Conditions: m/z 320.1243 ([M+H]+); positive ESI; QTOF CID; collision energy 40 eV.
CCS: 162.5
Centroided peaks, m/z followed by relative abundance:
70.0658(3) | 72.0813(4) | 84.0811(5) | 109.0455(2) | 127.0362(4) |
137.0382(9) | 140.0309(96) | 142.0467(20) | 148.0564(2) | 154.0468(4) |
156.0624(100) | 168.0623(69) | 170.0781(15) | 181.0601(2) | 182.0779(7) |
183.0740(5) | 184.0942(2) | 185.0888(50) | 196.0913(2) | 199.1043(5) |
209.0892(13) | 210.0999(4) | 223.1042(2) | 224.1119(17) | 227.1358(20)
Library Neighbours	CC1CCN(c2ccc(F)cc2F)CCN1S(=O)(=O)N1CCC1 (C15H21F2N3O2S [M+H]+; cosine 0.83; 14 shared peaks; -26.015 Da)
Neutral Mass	319.1166
Candidate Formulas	C21H15F2N (-0.7 ppm), C13H19F2N3O2S (+1.3 ppm), C8H22FN5O3S2 (+6.9 ppm); 49 CHNOPSFCl formulas within 10 ppm
Formula	C13H19F2N3O2S
Rdbe	5
Groups	aniline nitrogen; sulfonamide; benzene ring; aryl fluoride
Smiles	CNS(=O)(=O)N1CCN(c2ccc(F)cc2F)CCC1C
